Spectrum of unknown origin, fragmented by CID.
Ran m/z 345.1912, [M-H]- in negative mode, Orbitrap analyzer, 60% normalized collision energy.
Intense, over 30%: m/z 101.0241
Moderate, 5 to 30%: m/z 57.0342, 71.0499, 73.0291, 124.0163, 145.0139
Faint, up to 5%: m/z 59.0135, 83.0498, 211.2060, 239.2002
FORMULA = C17H30O7
NAME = (3S,4S)-3-hydroxytetradecane-1,3,4-tricarboxylic acid
SMILES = OC(CCC(=O)O)(C(=O)O)C(CCCCCCCCCC)C(=O)O
